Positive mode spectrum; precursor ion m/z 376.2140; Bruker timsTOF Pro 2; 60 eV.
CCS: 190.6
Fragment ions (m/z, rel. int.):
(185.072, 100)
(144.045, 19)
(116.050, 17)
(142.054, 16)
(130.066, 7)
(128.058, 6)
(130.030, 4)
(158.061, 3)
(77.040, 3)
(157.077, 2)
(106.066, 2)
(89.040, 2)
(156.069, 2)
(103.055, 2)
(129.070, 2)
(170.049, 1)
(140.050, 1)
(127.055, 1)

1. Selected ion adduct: [M+H]+
2. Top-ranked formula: C22H25N5O
3. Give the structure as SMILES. c1(C(=O)N2CCN(C(C)c3ccccn3)CC2)cn(C)nc1-c1ccccc1
4. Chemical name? 1-(1-methyl-3-phenyl-1H-pyrazole-4-carbonyl)-4-[1-(pyridin-2-yl)ethyl]piperazine
